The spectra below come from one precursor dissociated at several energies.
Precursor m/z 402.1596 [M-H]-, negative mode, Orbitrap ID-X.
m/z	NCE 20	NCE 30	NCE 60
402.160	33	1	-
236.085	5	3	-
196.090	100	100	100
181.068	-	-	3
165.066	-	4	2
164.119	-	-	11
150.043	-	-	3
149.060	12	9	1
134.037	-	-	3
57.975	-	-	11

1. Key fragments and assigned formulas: 164.119 C9H14N3-, 57.975 CNS-
2. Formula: C19H25N5O3S
3. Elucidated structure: COc1ccc(C(=O)NNC(=O)CSc2nnc(C3CCCCC3)n2C)cc1
